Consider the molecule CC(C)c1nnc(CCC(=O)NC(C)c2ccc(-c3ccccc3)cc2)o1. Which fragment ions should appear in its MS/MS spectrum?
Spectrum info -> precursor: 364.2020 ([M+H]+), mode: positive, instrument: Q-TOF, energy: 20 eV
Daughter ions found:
<peaks>
167.083 0.05 (C8H11N2O2+)
181.102 1.00 (C14H13+)
184.109 0.19 (C8H14N3O2+)
</peaks>
CCS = 202.6
